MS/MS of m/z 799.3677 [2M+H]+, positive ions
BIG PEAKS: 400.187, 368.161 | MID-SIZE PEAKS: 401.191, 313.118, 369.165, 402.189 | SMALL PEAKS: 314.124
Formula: C21H25N3O5
Fragments: 400.187 C21H26N3O5+, 368.161 C20H22N3O4+, 313.118 C17H17N2O4+
Smiles: COCCn1cc(C(=O)Nc2cccc(C(=O)N3CCOCC3)c2C)ccc1=O
Name: 1-(2-methoxyethyl)-N-[2-methyl-3-(morpholine-4-carbonyl)phenyl]-6-oxo-1,6-dihydropyridine-3-carboxamide
Instrument: Bruker timsTOF Pro 2
Collision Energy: 40 eV
Ccs: 275.7
